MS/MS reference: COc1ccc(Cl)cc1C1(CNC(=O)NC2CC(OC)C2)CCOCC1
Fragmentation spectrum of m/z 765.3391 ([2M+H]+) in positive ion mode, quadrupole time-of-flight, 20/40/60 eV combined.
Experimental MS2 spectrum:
-----
MZ: 114.0929 | int: 3
MZ: 193.0407 | int: 7
MZ: 209.0740 | int: 3
MZ: 221.0716 | int: 13
MZ: 239.0855 | int: 10
MZ: 256.1098 | int: 5
MZ: 383.1728 | int: 100
-----
CCS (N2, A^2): 275.2
